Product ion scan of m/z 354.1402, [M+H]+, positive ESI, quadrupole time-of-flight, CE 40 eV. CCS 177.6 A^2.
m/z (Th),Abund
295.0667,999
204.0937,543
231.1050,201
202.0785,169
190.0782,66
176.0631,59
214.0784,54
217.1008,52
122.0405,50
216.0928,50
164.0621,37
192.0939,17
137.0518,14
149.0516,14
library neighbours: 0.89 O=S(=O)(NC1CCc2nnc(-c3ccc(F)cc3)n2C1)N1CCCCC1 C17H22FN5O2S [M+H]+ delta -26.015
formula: C15H20FN5O2S
smiles: CCN(C)S(=O)(=O)NC1CCc2nnc(-c3ccc(F)cc3)n2C1
